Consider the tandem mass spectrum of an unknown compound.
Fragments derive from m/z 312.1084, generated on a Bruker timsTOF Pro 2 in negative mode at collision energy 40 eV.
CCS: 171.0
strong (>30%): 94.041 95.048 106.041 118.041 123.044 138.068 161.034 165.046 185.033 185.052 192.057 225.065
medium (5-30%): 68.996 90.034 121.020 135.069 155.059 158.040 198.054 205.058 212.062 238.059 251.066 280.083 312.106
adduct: [M-H]-
formula: C13H14F3N5O
smiles: COC1CN(c2ncccc2C(F)(F)F)CC1c1c[nH]nn1
